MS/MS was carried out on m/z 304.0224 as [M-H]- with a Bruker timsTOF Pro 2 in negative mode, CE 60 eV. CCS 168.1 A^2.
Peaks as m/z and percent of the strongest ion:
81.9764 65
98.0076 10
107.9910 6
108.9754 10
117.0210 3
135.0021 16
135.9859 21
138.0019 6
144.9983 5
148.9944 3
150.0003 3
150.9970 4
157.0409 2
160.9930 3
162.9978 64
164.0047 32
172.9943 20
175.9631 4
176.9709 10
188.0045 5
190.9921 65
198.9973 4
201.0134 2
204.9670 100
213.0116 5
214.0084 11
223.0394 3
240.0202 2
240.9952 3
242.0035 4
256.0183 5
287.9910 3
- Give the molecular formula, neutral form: C13H11N3O2S2
- Compound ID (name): N-(4-methoxy-1,3-benzothiazol-2-yl)-3-methyl-1,2-thiazole-4-carboxamide
- Report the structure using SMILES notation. COc1cccc2sc(NC(=O)c3csnc3C)nc12
